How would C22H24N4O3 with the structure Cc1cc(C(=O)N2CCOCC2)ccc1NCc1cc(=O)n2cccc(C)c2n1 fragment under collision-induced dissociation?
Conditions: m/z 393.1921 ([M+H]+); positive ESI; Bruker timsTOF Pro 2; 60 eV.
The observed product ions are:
```text
[145.0770, 100] = C9H9N2+
[173.0722, 88] = C10H9N2O+
[134.0611, 62] = C8H8NO+
[146.0845, 56] = C9H10N2+
[106.0663, 22] = C7H8N+
[92.0504, 16]
[119.0612, 15] = C7H7N2+
[250.1347, 11] = C16H16N3+
```
